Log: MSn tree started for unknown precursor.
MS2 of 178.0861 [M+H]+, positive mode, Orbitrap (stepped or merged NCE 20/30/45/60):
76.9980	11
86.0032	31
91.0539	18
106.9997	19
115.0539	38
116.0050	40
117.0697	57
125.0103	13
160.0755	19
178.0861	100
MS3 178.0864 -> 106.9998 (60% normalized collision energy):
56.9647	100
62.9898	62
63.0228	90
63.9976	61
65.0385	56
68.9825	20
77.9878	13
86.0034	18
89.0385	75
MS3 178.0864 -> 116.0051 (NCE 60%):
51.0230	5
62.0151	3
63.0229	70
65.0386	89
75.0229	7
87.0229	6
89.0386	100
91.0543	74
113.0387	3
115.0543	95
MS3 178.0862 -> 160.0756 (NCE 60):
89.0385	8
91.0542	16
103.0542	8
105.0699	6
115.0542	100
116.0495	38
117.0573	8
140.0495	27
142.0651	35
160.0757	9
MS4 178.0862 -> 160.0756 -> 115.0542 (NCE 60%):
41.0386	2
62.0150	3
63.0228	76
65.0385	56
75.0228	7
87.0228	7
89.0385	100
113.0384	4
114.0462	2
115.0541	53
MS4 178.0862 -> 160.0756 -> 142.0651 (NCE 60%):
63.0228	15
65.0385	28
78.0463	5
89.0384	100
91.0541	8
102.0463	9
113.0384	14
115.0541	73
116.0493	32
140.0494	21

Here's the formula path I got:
C10H12NO2+ -(H2O)-> C10H10NO+ -(CH3NO)-> C9H7+
C10H12NO2+ -(H2O)-> C10H10NO+ -(H2O)-> C10H8N+
{"formula": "C10H11NO2", "smiles": "O=C(O)c1cccc2c1CCNC2"}
